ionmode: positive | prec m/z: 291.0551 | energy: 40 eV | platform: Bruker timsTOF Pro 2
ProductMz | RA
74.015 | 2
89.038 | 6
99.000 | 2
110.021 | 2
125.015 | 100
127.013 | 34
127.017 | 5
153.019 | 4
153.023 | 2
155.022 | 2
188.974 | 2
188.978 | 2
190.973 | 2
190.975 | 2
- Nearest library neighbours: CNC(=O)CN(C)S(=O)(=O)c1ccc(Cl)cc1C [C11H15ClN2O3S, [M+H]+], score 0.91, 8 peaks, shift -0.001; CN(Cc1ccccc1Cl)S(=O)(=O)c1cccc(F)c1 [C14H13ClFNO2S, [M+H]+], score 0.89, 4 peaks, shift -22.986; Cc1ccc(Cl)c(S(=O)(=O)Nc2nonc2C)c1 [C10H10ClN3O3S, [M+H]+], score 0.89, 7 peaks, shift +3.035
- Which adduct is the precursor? [M+H]+
- Give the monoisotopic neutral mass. 290.0492
- Formulas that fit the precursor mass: C10H4F2N8O (+0.7 ppm), C11H15ClN2O3S (-4.7 ppm), C7H16FN2O5PS (-8.0 ppm); 59 CHNOPSFCl formulas within 10 ppm
- Chemical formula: C11H15ClN2O3S
- What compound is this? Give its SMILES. Cc1cc(Cl)ccc1S(=O)(=O)NC(C)(C)C(N)=O
